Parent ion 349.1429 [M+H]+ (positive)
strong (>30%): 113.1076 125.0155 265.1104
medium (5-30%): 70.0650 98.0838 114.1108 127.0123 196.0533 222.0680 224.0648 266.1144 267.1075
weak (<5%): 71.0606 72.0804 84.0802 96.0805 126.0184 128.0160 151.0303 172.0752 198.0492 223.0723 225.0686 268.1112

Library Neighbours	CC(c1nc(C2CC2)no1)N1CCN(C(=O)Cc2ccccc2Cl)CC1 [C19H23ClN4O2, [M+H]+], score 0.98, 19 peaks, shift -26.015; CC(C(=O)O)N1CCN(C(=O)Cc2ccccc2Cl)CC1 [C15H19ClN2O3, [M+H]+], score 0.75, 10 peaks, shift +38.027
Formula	C17H21ClN4O2
Fragments	265.1104 C14H18ClN2O+; 222.0680 C12H13ClNO+; 196.0533 C10H11ClNO+; 125.0155 C7H6Cl+; 113.1076 C6H13N2+; 98.0838 C5H10N2+; 84.0802 C5H10N+; 70.0650 C4H8N+
Diagnostic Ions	125.0155 = chlorobenzyl
Smiles	Cc1noc(C(C)N2CCN(C(=O)Cc3ccccc3Cl)CC2)n1
Instrument	Bruker timsTOF Pro 2
Collision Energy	40 eV
Ccs	181.6
